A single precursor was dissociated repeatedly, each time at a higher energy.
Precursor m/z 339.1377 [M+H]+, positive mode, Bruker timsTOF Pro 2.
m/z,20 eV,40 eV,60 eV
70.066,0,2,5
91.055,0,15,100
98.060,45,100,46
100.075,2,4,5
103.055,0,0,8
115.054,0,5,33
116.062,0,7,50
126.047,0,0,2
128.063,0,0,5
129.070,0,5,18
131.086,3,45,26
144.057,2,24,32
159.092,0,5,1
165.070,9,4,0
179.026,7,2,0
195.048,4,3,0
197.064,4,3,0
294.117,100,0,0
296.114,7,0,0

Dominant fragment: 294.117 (C15H20NO3S+) at low energy, 91.055 (C7H7+) at high energy.
- What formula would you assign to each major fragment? 294.117 C15H20NO3S+; 131.086 C10H11+; 129.070 C10H9+; 116.062 C9H8+; 115.054 C9H7+; 98.060 C5H8NO+; 91.055 C7H7+
- State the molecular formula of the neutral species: C16H22N2O4S
- Predicted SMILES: CC1OCCN(S(=O)(=O)c2ccc3c(c2)CCCC3)C1C(N)=O
